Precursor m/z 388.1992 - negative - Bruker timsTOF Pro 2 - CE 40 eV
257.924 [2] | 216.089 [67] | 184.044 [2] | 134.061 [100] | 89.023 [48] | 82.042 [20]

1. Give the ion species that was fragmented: [M+HCOO]-
2. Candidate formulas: C18H25N5O2 (+0.5 ppm), C14H30FNO7 (+1.1 ppm), C17H30ClN3O2 (-4.8 ppm); 27 CHNOPSFCl formulas within 10 ppm
3. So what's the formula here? C18H25N5O2
4. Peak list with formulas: 216.089 C10H10N5O-; 134.061 C8H8NO-; 82.042 C3H4N3-
5. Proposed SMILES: n1nn(CC2(O)CCC(C)CC2)nc1CN(C)C(=O)c1ccccc1
